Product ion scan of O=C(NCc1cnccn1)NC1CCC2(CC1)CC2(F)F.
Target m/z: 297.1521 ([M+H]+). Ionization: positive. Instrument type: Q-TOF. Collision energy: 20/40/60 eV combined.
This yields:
[93.045:59] [C5H5N2+]|[97.045:2] [C6H6F+]|[110.072:100]|[136.051:7] [C6H6N3O+]|[162.109:2] [C8H14F2N+]
Collision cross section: 172.9
